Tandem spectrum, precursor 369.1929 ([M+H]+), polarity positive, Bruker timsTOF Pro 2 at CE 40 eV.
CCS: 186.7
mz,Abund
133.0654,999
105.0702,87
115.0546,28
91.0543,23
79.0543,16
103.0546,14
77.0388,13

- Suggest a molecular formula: C20H24N4O3
- Any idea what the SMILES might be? COC1CC(c2nc(C3CC3)n[nH]2)N(C(=O)C2OCCc3ccccc32)C1
